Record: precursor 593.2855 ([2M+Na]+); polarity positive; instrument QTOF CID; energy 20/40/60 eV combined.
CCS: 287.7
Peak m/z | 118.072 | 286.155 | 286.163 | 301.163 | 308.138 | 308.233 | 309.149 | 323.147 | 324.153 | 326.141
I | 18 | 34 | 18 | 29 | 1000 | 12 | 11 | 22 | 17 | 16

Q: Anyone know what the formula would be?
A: C16H19N3O2
Q: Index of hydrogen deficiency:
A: 9
